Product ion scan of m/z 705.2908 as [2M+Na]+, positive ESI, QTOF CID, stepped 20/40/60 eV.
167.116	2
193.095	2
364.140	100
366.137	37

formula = C16H24ClN3O3
smiles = COc1cc(Cl)ccc1CNC(=O)NC(C)C(=O)NC(C)(C)C
